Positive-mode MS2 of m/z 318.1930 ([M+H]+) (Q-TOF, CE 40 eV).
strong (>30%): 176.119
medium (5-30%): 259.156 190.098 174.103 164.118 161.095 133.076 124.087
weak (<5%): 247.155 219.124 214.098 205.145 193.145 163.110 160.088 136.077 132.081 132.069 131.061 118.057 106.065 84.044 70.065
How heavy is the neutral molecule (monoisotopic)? 317.1852. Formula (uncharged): C16H23N5O2. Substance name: 1-(3-{2-[6-(dimethylamino)pyridazin-3-yl]pyrrolidine-1-carbonyl}azetidin-1-yl)ethan-1-one. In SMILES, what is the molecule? CC(=O)N1CC(C(=O)N2CCCC2c2ccc(N(C)C)nn2)C1.
